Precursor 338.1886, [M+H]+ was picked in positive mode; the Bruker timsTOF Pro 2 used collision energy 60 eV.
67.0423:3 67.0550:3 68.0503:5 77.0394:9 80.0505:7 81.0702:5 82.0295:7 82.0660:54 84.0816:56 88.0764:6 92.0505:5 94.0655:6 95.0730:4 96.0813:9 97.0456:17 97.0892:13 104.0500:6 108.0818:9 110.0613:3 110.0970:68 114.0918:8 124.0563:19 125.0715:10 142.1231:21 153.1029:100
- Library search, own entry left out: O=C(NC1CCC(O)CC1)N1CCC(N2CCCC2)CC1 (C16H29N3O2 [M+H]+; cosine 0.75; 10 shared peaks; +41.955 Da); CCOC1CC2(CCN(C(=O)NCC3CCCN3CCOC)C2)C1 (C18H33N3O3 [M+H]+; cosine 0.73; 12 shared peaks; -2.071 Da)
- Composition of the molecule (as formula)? C17H24FN3O3
- Determine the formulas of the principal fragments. 110.0970 C7H12N+; 84.0816 C5H10N+; 82.0660 C5H8N+
- Structure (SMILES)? COCCN1CCCC(NC(=O)C(=O)Nc2cc(C)ccc2F)C1
- Putative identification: N'-(2-fluoro-5-methylphenyl)-N-[1-(2-methoxyethyl)piperidin-3-yl]ethanediamide
